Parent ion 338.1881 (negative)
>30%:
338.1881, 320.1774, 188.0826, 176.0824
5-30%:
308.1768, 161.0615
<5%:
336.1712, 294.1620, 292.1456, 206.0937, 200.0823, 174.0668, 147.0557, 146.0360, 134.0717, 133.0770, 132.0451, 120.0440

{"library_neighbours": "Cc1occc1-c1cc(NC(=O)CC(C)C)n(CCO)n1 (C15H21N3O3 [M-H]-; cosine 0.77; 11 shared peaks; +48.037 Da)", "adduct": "[M-H]-", "neutral_mass": "339.1947", "candidate_formulas": "C15H28F3N3S (-0.7 ppm), C20H25N3O2 (+2.1 ppm), C13H30FN5S2 (+8.0 ppm), C16H21N9 (+10.0 ppm); 30 CHNOPSFCl formulas within 10 ppm", "formula": "C20H25N3O2", "fragments": "320.1774 C20H22N3O-; 308.1768 C19H22N3O-; 206.0937 C10H12N3O2-; 188.0826 C10H10N3O-; 176.0824 C9H10N3O-", "neutral_losses": "H2O (water) to 320.1774, CH2O (formaldehyde) to 308.1768", "rdbe": "10", "smiles": "Cc1cc(C)c(CNc2cc(-c3ccoc3C)nn2CCO)cc1C", "instrument": "Bruker timsTOF Pro 2", "collision_energy": "stepped 20/40/60 eV", "ccs": "193.6"}
